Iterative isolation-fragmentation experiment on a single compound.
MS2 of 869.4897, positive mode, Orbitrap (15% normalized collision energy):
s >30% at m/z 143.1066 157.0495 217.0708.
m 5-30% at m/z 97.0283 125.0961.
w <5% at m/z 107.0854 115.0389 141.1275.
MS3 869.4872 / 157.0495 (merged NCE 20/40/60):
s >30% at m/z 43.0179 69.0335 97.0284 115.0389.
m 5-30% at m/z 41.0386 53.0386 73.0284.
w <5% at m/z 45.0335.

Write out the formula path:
C45H73O16+, minus C38H64O12 gives C7H9O4+
ADDUCT	[M+H]+
FORMULA	C45H72O16
SMILES	CC(=O)OC1C(O)COC(OC2CCC34CC35CCC3(C)C(C6(C)CCC(C(C)(C)O)O6)C(O)CC3(C)C5CC(OC3OC(CO)C(O)C(O)C3O)C4C2(C)C)C1OC(C)=O
NAME	Astragaloside I
